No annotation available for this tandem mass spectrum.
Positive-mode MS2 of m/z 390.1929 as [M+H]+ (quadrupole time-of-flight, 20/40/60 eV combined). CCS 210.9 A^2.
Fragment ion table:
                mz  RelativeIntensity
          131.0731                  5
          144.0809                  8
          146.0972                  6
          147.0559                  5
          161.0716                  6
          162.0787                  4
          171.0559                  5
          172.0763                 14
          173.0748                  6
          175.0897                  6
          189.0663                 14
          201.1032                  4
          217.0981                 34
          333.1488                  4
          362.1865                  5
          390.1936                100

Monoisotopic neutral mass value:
389.1852
Composition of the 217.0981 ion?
C12H13N2O2+
Molecular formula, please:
C22H23N5O2
What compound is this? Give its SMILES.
CCN1C(=O)CCc2cc(NC(=O)c3nnn(-c4ccc(C)cc4)c3C)ccc21
